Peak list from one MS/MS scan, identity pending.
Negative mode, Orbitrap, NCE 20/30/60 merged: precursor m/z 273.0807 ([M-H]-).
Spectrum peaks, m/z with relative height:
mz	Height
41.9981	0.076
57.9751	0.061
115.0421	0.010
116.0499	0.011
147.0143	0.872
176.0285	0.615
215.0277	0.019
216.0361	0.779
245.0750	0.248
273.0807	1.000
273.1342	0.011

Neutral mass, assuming [M-H]-: 273.0807 + 1.0073 = 274.0880 Da.
The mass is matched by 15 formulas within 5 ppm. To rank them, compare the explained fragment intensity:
C13H14N4OS -3.1 ppm, 100%
C7H13F3N4O4 -3.3 ppm, 98%
C11H16FN2O3P -1.0 ppm, 65%
Consensus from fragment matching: C13H14N4OS (-3.1 ppm error, RDBE 9).
MS2 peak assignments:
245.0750 C13H13N2OS-, loss of nitrogen (N2)
216.0361 C11H8N2OS-, loss of C2H5N2
176.0285 C8H6N3S-, loss of C5H7NO
41.9981 CNO-, loss of C12H13N3S; cyanate
This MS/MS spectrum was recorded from O=C(Nc1snnc1-c1ccccc1)C1CCCN1, which has the formula C13H14N4OS.
